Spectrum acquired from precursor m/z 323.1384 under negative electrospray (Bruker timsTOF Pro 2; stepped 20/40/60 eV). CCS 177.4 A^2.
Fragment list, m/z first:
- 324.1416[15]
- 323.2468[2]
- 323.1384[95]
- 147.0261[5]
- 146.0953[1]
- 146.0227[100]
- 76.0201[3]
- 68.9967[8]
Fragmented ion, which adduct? [M-H]-. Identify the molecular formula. C17H19F3N2O. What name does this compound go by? N-{tricyclo[5.2.1.0,2,6]decan-8-yl}-6-(trifluoromethyl)pyridine-3-carboxamide. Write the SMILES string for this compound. O=C(NC1CC2CC1C1CCCC21)c1ccc(C(F)(F)F)nc1.
